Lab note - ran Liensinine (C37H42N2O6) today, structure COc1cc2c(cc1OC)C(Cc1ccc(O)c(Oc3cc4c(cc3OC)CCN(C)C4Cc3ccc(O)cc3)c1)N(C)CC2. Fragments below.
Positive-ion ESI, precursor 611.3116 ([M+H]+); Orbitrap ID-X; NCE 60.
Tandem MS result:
{"m_z": [206.1176, 107.0487, 176.1069, 252.1147, 190.0860, 189.0908, 174.0911, 191.0940, 158.0721, 175.0992, 446.1966, 151.0749], "I": [100.0, 21.7, 13.0, 11.3, 10.6, 10.4, 8.7, 8.6, 7.2, 7.0, 6.6, 6.2], "ion": ["C12H16NO2+", "C7H7O+", "C11H14NO+", "C17H16O2+", "C11H12NO2+", "C12H13O2+", "C11H12NO+", "C11H13NO2+", "C11H10O+", "C11H13NO+", "C27H28NO5+", "C9H11O2+"]}
